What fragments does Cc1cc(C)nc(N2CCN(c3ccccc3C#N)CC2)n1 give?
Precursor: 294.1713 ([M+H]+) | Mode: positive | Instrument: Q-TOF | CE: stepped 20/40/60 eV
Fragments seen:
strong (>30%): 294.1723 150.1032
medium (5-30%): 176.1188 145.0764 128.0499 118.0633 107.0608 77.0392
CCS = 165.9
